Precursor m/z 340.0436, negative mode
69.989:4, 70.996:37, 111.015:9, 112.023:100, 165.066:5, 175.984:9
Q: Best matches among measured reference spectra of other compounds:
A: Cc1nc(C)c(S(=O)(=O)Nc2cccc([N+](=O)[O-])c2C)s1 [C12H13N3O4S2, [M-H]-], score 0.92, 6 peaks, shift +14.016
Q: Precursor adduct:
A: [M-H]-
Q: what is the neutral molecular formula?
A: C13H15N3O4S2
Q: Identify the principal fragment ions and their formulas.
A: 175.984 C5H6NO2S2-, 165.066 C8H9N2O2-, 112.023 C5H6NS-, 111.015 C5H5NS-
Q: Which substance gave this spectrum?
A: N-(2,6-dimethyl-3-nitrophenyl)-2,4-dimethyl-1,3-thiazole-5-sulfonamide
Q: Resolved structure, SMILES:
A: c1(C)nc(C)sc1S(=O)(=O)Nc1c(C)ccc([N+](=O)[O-])c1C
Q: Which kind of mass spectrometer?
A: Bruker timsTOF Pro 2
Q: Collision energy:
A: 40 eV
Q: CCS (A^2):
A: 170.3
